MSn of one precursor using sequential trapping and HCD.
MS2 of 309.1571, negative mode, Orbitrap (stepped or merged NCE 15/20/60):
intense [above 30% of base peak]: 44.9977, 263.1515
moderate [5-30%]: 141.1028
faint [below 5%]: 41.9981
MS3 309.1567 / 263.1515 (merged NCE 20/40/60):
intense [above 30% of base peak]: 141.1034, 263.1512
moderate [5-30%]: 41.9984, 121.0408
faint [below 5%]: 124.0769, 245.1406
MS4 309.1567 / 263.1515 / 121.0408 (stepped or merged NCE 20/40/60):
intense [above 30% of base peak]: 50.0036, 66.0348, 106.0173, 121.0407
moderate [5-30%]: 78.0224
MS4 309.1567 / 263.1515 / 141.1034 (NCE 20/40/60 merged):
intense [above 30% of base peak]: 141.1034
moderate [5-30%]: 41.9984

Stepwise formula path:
C14H21N4O4-, minus CH2O2 gives C13H19N4O2-, minus C7H14N2O gives C6H5N2O-
C14H21N4O4-, minus CH2O2 gives C13H19N4O2-, minus C6H6N2O gives C7H13N2O-
adduct	[M+HCOO]-
formula	C13H20N4O2
smiles	Cn1cc(CC(=O)NC2(C(N)=O)CCCCC2)cn1
